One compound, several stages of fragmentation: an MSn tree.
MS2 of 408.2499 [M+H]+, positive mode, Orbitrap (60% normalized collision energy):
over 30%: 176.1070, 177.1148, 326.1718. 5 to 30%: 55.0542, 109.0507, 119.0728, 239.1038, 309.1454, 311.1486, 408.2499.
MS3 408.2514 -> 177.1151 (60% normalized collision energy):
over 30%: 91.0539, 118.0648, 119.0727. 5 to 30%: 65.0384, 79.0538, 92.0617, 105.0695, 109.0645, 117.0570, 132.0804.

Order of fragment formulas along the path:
C22H30N7O+ -(C11H15N6)-> C11H15NO+
1. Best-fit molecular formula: C22H29N7O
2. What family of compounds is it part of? Morpholines
3. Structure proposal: Cc1cc(N2CCOCC2)ccc1Nc1nc(NC2CCCCC2)c2[nH]cnc2n1
